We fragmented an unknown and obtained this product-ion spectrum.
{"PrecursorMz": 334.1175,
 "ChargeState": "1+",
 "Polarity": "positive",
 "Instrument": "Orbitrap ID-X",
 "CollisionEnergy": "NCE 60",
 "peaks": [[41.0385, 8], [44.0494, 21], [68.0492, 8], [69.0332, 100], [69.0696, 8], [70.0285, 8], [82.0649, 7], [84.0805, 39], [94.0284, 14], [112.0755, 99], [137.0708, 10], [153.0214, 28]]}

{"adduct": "[M+H]+", "formula": "C14H16ClN7O", "smiles": "O=C(CCCn1cnnn1)NCCn1cnc2cc(Cl)ccc21"}
